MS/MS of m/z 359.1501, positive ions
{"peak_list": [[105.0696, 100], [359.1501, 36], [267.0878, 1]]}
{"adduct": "[M+H]+", "candidate_formulas": "C21H18N4O2 (-0.4 ppm), C18H19FN4O3 (-3.6 ppm), C12H27ClN4O4S (-3.7 ppm), C9H21F2N8O3P (-3.9 ppm); 39 CHNOPSFCl formulas within 5 ppm", "formula": "C21H18N4O2", "groups": "amide; benzene ring; pyrazole", "smiles": "Cc1ccccc1Cn1ccc(NC(=O)c2cc(-c3ccccc3)on2)n1", "instrument": "Orbitrap ID-X", "collision_energy": "NCE 20%"}
